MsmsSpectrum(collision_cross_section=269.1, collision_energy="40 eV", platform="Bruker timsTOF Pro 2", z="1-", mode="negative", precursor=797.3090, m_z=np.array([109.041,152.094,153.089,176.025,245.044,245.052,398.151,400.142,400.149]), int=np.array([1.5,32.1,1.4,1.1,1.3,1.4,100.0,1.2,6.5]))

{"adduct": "[2M-H]-", "formula": "C19H22ClN7O", "smiles": "Cc1nn(-c2ccc(Cl)cc2)c(C)c1CC(=O)N1CCN(c2nc[nH]n2)CC1"}
